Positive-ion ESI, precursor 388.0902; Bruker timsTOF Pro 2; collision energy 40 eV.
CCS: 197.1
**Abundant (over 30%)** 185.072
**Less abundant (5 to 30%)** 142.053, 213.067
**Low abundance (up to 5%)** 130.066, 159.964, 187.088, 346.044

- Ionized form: [M+H]+
- MolecularFormula: C17H17N5O2S2
- Best-matching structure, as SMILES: CCCSc1nnc(NC(=O)c2nn(-c3cccc(C)c3)ccc2=O)s1
